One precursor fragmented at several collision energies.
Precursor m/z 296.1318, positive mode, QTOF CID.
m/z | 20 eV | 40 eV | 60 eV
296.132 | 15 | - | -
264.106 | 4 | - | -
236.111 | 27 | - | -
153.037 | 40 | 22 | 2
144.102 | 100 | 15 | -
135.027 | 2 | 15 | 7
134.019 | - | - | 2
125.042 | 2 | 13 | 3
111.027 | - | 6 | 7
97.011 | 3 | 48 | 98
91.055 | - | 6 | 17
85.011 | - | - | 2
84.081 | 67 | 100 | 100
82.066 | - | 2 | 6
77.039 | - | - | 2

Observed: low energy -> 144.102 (C7H14NO2+) base peak; high energy -> 84.081 (C5H10N+) base peak.
Adduct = [M+H]+
Fragments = 236.111 C13H18NOS+, 153.037 C8H9OS+, 144.102 C7H14NO2+, 135.027 C8H7S+, 125.042 C7H9S+, 97.011 C5H5S+, 84.081 C5H10N+
Formula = C15H21NO3S
Smiles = COC(=O)C1(C)CCCN1C(=O)CCCc1cccs1
Name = methyl 2-methyl-1-[4-(thiophen-2-yl)butanoyl]pyrrolidine-2-carboxylate
